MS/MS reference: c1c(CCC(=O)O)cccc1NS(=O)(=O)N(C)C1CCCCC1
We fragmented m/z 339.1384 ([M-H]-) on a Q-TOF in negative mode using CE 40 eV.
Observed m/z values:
79.9580   15 O3S-
118.0660   62 C8H8N-
134.0608   27 C8H8NO-
135.0447   5
146.0612   100 C9H8NO-
162.0562   46 C9H8NO2-
226.0183   6 C9H8NO4S-
Collision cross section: 178.1
